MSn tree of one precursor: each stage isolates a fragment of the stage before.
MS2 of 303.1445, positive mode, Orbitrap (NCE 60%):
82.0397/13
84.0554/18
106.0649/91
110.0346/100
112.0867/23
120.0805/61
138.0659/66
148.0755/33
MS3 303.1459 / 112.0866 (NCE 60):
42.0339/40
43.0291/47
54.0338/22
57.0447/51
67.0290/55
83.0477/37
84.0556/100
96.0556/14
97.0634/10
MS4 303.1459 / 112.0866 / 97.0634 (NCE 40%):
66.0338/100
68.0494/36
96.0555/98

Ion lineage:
C15H19N4O3+, minus C10H9NO3 gives C5H10N3+, minus CH3 gives C4H7N3+
Adduct: [M+H]+
Formula: C15H18N4O3
Smiles: CCn1ccc(NC(=O)Nc2cccc(CCC(=O)O)c2)n1
